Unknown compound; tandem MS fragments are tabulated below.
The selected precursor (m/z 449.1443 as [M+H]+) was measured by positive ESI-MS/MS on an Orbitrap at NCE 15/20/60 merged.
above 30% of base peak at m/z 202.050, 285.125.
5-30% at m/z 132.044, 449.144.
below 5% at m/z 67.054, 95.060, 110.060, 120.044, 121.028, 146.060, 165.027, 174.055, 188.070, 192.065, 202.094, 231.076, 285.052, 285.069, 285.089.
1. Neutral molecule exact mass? 448.1358
2. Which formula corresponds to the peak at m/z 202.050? C11H8NO3+
3. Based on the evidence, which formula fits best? C21H19F3N4O4
4. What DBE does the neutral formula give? 13
5. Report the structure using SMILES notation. O=C(c1ccc(N2C(=O)CCC2=O)cc1)N1CCC(Oc2nccc(C(F)(F)F)n2)CC1
